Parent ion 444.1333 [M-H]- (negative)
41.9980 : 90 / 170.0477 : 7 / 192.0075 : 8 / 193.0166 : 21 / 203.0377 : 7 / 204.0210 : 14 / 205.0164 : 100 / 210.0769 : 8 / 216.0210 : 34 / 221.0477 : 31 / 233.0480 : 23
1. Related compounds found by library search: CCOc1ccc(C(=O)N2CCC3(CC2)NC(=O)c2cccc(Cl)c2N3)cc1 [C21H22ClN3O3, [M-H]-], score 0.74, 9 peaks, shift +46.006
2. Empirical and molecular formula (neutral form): C22H24ClN3O5
3. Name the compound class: Organoheterocyclic compounds / Piperidines
4. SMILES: c1c(Cl)ccc2c1NC1(CCN(C(=O)c3cc(OC)c(OC)c(OC)c3)CC1)NC2=O
5. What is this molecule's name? 7'-CHLORO-1-(3,4,5-TRIMETHOXYBENZOYL)-3',4'-DIHYDRO-1'H-SPIRO[PIPERIDINE-4,2'-QUINAZOLIN]-4'-ONE
6. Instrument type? Orbitrap ID-X
7. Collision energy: NCE 60
